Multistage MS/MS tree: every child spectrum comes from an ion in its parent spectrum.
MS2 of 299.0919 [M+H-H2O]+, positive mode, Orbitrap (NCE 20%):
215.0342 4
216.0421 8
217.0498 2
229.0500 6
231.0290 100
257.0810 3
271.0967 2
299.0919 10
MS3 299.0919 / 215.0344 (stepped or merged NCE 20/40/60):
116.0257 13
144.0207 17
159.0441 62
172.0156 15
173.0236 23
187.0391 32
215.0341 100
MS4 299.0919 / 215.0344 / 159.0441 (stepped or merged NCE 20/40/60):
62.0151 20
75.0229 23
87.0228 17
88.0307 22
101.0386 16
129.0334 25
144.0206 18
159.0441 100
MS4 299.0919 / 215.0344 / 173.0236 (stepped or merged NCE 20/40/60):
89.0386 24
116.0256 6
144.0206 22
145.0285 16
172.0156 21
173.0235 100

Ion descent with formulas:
C17H15O5+, minus C5H8O gives C12H7O4+, minus C2O2 gives C10H7O2+
C17H15O5+, minus C5H8O gives C12H7O4+, minus C2H2O gives C10H5O3+
Assigned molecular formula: C17H16O6. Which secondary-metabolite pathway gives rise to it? Shikimates and Phenylpropanoids; Coumarins; Furocoumarins. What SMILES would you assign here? C=C(C)C(O)COc1c2ccoc2c(OC)c2oc(=O)ccc12. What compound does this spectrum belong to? Apaensin. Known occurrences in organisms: Angelica dahurica.
